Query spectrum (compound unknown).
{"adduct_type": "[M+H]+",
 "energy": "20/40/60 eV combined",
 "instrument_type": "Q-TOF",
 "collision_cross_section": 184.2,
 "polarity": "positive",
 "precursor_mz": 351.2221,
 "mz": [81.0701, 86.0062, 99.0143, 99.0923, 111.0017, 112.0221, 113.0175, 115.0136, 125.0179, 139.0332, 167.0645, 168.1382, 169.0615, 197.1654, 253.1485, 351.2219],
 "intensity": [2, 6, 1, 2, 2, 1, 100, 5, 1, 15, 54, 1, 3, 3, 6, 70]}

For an [M+H]+ ion, the uncharged species has mass 351.2221 - 1.0073 = 350.2148 Da.
Elemental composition C18H30N4OS (+2.3 ppm, RDBE 6), picked from 26 formulas within 10 ppm.
Explaining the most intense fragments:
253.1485 C12H21N4S+, loss of C6H10O
197.1654 C11H21N2O+, loss of C7H10N2S
167.0645 C8H11N2S+, loss of C10H20N2O
139.0332 C6H7N2S+, loss of C12H24N2O
113.0175 C4H5N2S+, loss of C14H26N2O
86.0062 C3H4NS+, loss of C15H27N3O
Substructures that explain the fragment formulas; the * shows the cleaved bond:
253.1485 *N1CCN(C2CCN(c3nccs3)CC2)CC1
197.1654 *C(*)N1CCN(C(=O)CCC(C)C)CC1
167.0645 *C1CCN(c2nccs2)CC1
86.0062 *c1nccs1
Assigned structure CC(C)CCC(=O)N1CCN(C2CCN(c3nccs3)CC2)CC1; molecular formula C18H30N4OS.
